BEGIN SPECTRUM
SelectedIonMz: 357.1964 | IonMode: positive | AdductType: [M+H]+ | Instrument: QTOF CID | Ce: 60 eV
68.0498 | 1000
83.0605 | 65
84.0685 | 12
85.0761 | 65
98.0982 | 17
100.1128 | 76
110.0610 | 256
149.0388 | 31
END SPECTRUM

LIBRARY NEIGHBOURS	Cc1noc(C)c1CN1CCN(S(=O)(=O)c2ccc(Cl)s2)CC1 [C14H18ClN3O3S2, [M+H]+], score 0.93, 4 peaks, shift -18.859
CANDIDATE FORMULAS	C17H34Cl2O3 (+1.7 ppm), C16H28N4O3S (+2.6 ppm), C18H26F2N2O3 (-5.7 ppm); 47 CHNOPSFCl formulas within 10 ppm
FORMULA	C16H28N4O3S
SMILES	Cc1noc(C)c1CN1CCN(S(=O)(=O)N2CCCC(C)C2)CC1
NAME	1-[(3,5-dimethyl-1,2-oxazol-4-yl)methyl]-4-[(3-methylpiperidin-1-yl)sulfonyl]piperazine
